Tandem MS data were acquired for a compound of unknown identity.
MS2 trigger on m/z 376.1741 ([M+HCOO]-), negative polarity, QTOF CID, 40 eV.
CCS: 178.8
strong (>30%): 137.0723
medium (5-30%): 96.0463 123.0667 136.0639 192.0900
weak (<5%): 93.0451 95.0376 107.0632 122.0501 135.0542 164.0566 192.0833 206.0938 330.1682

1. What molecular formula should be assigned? C15H21N7O2
2. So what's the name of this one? 3-(3,5-dimethyl-1H-pyrazol-4-yl)-4-{4H,5H,6H,7H-[1,2,4]triazolo[1,5-a]pyrimidine-2-carbonyl}morpholine
3. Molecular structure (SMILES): Cc1n[nH]c(C)c1C1COCCN1C(=O)c1nc2n(n1)CCCN2
